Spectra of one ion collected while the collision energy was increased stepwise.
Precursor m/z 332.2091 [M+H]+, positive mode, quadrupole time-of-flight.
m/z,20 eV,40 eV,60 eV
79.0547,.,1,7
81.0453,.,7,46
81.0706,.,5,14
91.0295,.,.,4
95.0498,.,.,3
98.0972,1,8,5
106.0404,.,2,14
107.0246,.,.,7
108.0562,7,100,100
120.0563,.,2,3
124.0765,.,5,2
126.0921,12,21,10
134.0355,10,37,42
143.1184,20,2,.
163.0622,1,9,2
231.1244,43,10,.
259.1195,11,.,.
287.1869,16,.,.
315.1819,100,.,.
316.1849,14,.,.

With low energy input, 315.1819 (C17H23N4O2+) is the prominent product ion; with high energy input, 108.0562 (C5H6N3+) is.
1. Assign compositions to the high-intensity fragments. 315.1819 C17H23N4O2+; 287.1869 C16H23N4O+; 259.1195 C13H15N4O2+; 231.1244 C12H15N4O+; 143.1184 C7H15N2O+; 134.0355 C6H4N3O+; 126.0921 C7H12NO+; 108.0562 C5H6N3+
2. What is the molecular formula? C17H25N5O2
3. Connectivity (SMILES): CC(C)(C)n1cc(C#N)cc1NC(=O)NCC1(C(N)=O)CCCC1
4. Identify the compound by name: 1-({[(1-tert-butyl-4-cyano-1H-pyrrol-2-yl)carbamoyl]amino}methyl)cyclopentane-1-carboxamide
